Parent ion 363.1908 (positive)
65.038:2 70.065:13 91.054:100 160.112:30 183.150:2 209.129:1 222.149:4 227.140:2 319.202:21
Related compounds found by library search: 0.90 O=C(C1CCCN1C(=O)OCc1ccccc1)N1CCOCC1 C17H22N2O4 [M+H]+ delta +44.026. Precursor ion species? [M+H]+. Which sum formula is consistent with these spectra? C19H26N2O5. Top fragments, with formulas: 319.202 C18H27N2O3+; 160.112 C11H14N+; 91.054 C7H7+; 70.065 C4H8N+. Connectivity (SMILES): CC(C)CC(NC(=O)C1CCCN1C(=O)OCc1ccccc1)C(=O)O. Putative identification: Prolylleucine. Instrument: Orbitrap ID-X. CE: NCE 15/20/60 merged.
